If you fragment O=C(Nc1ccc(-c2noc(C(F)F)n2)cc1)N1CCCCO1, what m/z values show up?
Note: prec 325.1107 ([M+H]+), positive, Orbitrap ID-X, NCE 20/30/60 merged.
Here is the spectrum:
strong (>30%): 86.0596 [C4H8NO+] 88.0753 [C4H10NO+] 105.0443 [C6H5N2+] 114.0546 [C5H8NO2+] 132.0651 210.0473 [C9H6F2N3O+] 325.1105 [C14H15F2N4O3+]
medium (5-30%): 44.0493 [C2H6N+] 70.0648 [C4H8N+] 71.0488 [C4H7O+] 90.0335 [C6H4N+] 110.0597 131.0475 [C7H5N3+] 132.0553 [C7H6N3+] 133.0393 [C7H5N2O+]
